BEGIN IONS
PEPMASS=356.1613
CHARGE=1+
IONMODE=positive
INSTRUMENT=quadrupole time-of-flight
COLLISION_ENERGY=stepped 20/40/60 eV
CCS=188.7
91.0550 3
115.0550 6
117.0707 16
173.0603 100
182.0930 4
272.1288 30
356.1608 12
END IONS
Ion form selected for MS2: [M+H]+. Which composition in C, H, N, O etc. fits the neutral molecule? C19H21N3O4. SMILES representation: COC1CC(c2nnc(C)o2)N(C(=O)c2cc3cc(C)c(C)cc3o2)C1.
